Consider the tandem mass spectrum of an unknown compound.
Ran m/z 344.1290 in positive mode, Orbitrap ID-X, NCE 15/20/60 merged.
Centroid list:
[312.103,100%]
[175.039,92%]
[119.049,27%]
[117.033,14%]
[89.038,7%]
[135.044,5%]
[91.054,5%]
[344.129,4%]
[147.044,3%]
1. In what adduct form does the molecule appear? [M+H]+
2. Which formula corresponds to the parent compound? C19H18FNO4
3. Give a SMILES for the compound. c1ccc2cc(C(=O)NCC(OC)c3cccc(F)c3)oc2c1OC
